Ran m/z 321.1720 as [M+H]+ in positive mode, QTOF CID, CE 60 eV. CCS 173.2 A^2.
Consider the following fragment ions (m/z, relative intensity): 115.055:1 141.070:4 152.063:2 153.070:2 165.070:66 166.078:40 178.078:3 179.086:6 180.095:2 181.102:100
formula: C19H20N4O
smiles: Cc1cccc(-c2ccc(CNC(=O)CCn3cncn3)cc2)c1
